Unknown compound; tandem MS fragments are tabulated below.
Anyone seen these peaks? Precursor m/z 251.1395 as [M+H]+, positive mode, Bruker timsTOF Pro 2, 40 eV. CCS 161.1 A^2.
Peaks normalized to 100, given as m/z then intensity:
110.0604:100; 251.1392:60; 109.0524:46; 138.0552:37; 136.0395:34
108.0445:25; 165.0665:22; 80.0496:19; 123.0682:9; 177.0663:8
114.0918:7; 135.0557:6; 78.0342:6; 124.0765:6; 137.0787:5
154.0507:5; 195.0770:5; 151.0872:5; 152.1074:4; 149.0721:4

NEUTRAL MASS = 250.1317
PRECURSOR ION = C13H19N2O3+
FRAGMENTS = 138.0552 C7H8NO2+; 110.0604 C6H8NO+; 109.0524 C6H7NO+
FORMULA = C13H18N2O3
RDBE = 6
GROUPS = amide; pyridine; morpholine
SMILES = Cn1ccc(C(=O)N2CCOC(C)(C)C2)cc1=O
NAME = 4-(2,2-dimethylmorpholine-4-carbonyl)-1-methyl-1,2-dihydropyridin-2-one
